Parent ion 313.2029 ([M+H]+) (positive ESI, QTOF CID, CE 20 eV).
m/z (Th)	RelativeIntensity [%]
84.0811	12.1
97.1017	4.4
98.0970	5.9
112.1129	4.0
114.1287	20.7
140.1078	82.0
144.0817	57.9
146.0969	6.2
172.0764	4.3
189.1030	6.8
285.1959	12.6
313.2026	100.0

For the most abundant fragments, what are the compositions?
140.1078 C8H14NO+, 114.1287 C7H16N+, 84.0811 C5H10N+
Lost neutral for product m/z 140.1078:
C10H11N3
Which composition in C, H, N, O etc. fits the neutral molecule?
C18H24N4O
Which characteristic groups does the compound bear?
amide, benzene ring, pyrrolidine
Q: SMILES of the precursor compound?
Cc1c(CC(=O)N2CCCC2C(C)C)nnn1-c1ccccc1
Give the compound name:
2-(5-methyl-1-phenyl-1H-1,2,3-triazol-4-yl)-1-[2-(propan-2-yl)pyrrolidin-1-yl]ethan-1-one
